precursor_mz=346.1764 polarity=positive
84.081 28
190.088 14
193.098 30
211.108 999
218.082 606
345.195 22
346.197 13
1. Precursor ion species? [M+H]+
2. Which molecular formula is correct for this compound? C18H23N3O4
3. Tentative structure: O=C(CCC(=O)N1CCOc2ccccc21)NC1CCCCNC1=O
4. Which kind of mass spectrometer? Bruker timsTOF Pro 2
5. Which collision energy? 20 eV
6. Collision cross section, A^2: 257.8
